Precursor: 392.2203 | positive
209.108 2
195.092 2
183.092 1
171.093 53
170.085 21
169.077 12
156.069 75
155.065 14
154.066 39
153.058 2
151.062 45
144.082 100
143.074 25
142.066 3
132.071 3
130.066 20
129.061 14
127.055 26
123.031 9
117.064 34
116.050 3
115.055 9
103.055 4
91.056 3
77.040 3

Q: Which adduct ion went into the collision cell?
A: [M+H]+
Q: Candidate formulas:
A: C10H30FN9O4S (+1.2 ppm), C23H28F3NO (+1.9 ppm), C21H25N7O (+2.5 ppm); 56 CHNOPSFCl formulas within 10 ppm
Q: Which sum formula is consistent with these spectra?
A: C21H25N7O
Q: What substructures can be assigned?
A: amide; benzene ring; pyrazole
Q: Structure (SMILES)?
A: C(=O)(c1nc2n(n1)CCCN2)N1Cc2cnn(-c3ccccc3)c2CC(C)(C)C1
Q: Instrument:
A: Bruker timsTOF Pro 2
Q: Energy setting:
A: 60 eV
Q: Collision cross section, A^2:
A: 196.5
